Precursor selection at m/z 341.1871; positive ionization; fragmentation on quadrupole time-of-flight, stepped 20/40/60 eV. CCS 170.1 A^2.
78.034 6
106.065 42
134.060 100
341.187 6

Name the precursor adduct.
[M+H]+
Determine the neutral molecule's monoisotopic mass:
340.1787
Formulas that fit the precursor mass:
C14H30Cl2N4O (+0.5 ppm), C20H24N2O3 (+3.3 ppm), C11H29N6O2PS (-3.6 ppm), C13H21FN8O2 (+7.9 ppm); 41 CHNOPSFCl formulas within 10 ppm
Which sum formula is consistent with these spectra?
C20H24N2O3
Major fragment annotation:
134.060 C8H8NO+; 106.065 C7H8N+; 78.034 C5H4N+
Propose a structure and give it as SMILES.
COc1cc2c(cc1OC)CCN(C(=O)CCc1ccccn1)CC2
